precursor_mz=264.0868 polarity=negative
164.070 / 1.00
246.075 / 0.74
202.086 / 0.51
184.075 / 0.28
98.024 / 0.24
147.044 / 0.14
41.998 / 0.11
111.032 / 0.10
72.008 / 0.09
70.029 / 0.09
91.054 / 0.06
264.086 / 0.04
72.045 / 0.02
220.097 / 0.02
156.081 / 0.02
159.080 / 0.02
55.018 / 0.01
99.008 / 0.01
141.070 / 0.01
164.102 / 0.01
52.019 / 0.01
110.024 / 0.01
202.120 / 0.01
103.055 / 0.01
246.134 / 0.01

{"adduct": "[M-H]-", "formula": "C13H15NO5", "fragments": "246.075 C13H12NO4-; 202.086 C12H12NO2-; 184.075 C12H10NO-; 164.070 C9H10NO2-; 147.044 C9H7O2-; 111.032 C5H5NO2-; 98.024 C4H4NO2-; 41.998 CNO-", "diagnostic_ions": "41.998 = cyanate", "name": "Succinic acid L-phenylalanine", "smiles": "O=C(O)CCC(=O)NC(Cc1ccccc1)C(=O)O", "instrument": "Orbitrap ID-X", "collision_energy": "stepped or merged NCE 15/20/60"}
